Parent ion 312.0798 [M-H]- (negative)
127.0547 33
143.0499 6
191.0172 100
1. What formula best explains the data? C16H15N3O2S
2. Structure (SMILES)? O=S(=O)(Cc1nc(C2CC2)n[nH]1)c1ccc2ccccc2c1
3. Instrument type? Bruker timsTOF Pro 2
4. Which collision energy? stepped 20/40/60 eV
5. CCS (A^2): 238.8
